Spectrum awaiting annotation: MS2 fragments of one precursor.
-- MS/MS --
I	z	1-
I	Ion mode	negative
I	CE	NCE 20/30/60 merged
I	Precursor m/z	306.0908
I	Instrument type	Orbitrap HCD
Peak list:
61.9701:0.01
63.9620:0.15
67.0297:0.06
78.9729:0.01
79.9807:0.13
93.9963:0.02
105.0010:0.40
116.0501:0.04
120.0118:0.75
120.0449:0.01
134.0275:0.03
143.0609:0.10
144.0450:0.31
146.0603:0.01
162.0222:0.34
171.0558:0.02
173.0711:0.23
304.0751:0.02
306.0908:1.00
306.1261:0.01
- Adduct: [M-H]-
- Based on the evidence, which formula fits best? C14H17N3O3S
- Please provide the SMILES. C1(S(=O)(=O)NCC(O)c2ccc(-n3cccn3)cc2)CC1
- Annotated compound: N-{2-hydroxy-2-[4-(1H-pyrazol-1-yl)phenyl]ethyl}cyclopropanesulfonamide
